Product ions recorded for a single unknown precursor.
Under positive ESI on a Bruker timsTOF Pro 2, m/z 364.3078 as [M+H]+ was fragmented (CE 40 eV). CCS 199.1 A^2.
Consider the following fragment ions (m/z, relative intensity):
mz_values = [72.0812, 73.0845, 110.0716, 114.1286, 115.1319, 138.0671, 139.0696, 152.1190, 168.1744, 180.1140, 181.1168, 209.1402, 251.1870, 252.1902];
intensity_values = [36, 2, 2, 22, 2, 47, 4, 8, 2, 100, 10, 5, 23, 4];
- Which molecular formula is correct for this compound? C20H37N5O
- Compound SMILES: CCC1CCCN(C(C)(C)CNC(=O)Nc2c(C)nn(C(C)C)c2C)C1
